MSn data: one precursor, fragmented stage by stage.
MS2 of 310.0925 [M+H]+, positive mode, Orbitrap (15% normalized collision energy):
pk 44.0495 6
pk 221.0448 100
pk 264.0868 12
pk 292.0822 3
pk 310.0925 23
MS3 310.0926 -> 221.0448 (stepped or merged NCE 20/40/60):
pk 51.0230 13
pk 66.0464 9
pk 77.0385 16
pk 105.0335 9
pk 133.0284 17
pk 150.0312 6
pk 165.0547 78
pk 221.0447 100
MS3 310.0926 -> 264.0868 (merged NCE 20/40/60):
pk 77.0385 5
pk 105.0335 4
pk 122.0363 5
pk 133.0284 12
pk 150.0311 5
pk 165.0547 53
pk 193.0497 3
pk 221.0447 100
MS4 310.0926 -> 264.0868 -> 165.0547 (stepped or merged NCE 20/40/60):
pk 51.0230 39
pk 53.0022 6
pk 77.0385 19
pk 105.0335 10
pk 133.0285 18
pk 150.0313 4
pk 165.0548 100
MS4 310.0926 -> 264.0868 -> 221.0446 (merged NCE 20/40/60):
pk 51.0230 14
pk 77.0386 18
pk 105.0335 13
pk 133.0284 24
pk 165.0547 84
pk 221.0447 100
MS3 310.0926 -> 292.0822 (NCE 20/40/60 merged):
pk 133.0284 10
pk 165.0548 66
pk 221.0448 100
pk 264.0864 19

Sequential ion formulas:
C14H16NO7+ -(C3H7NO2)-> C11H9O5+
C14H16NO7+ -(CH2O2)-> C13H14NO5+ -(C4H5NO2)-> C9H9O3+
C14H16NO7+ -(CH2O2)-> C13H14NO5+ -(C2H5N)-> C11H9O5+
C14H16NO7+ -(H2O)-> C14H14NO6+
1. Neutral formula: C14H15NO7
2. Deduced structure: COc1c(O)c(C)cc2oc(NC(C)C(=O)O)c(O)c(=O)c12
